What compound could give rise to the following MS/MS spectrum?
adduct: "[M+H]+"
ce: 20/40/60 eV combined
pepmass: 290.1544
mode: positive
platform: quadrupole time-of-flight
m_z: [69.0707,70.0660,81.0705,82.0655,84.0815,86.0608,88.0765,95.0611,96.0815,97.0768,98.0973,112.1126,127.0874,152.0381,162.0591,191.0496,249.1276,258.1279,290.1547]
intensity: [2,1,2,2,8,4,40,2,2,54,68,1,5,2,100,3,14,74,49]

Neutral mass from [M+H]+: 290.1544 - 1.0073 = 289.1471 Da.
formula_candidates=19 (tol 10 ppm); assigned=C12H23N3O3S; error=+3.8 ppm; rdbe=3
Given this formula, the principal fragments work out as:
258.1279 C11H20N3O2S+, loss of methanol (CH4O)
162.0591 C6H12NO2S+, loss of C6H12N2O
98.0973 C6H12N+, loss of C6H12N2O3S
97.0768 C5H9N2+, loss of C7H15NO3S
88.0765 C4H10NO+, loss of C8H14N2O2S
It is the C12H23N3O3S compound drawn as COCCN(CCC#N)S(=O)(=O)N1CCCC(C)C1.
